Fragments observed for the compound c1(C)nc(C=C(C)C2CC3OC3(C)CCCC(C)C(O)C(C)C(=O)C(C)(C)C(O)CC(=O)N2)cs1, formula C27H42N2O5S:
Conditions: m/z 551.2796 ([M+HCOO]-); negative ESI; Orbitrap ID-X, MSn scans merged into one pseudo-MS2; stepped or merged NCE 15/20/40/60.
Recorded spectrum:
**abundant, above 30% of base peak** 405.1834,505.2720
**less abundant, 5-30%** 99.0811,219.0590
**low abundance, below 5%** 43.0187,45.0221,185.0714,233.0748,329.9586,361.1572
